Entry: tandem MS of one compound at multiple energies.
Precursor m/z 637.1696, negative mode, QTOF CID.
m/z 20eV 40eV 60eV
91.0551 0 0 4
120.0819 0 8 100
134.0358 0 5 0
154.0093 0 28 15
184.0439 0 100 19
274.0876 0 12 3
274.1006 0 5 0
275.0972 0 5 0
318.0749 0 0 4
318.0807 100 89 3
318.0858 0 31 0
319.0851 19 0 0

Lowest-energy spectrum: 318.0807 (C16H16NO4S-) on top. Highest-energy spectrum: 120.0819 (C8H10N-) on top.
1. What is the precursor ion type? [2M-H]-
2. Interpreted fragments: 318.0807 C16H16NO4S-; 184.0439 C8H10NO2S-; 154.0093 C7H6O2S-; 120.0819 C8H10N-
3. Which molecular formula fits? C16H17NO4S
4. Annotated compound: 3-[ethyl(phenyl)sulfamoyl]-4-methylbenzoic acid
5. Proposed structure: CCN(c1ccccc1)S(=O)(=O)c1cc(C(=O)O)ccc1C
